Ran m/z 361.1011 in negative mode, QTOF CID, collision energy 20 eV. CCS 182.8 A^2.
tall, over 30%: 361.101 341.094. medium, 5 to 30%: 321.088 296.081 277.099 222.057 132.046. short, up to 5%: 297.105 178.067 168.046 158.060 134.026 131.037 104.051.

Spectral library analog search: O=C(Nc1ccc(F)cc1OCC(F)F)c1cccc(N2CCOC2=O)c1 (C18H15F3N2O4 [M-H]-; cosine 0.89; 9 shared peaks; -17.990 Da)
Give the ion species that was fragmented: [M-H]-
Molecular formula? C18H16F2N2O4
Give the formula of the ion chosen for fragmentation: C18H15F2N2O4-
Can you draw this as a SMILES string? O=C(Nc1ccccc1OCC(F)F)c1cccc(N2CCOC2=O)c1
